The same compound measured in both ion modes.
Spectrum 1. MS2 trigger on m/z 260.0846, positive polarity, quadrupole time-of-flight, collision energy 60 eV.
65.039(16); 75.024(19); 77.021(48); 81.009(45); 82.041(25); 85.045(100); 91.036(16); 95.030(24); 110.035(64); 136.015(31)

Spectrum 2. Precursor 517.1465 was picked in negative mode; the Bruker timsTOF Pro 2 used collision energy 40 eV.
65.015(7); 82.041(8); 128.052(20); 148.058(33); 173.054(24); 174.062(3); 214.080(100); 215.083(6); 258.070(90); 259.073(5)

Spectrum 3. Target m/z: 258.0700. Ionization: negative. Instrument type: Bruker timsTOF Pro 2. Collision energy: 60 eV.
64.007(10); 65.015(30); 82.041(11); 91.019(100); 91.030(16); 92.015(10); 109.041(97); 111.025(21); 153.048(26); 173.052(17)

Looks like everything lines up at 259.0773 from 260.0846 as [M+H]+, 259.0769 from 517.1465 as [2M-H]-, 259.0773 from 258.0700 as [M-H]- neutral.
formula	C10H11F2N3O3
fragments	from the [M-H]- precursor, 111.025 C6H4FO-; 109.041 C5H5N2O-; 91.019 C6H3O-; 82.041 C3H4N3-; 64.007 C3N2-
smiles	O=C(CC1CC(F)(F)C1)Nc1cc(C(=O)O)[nH]n1
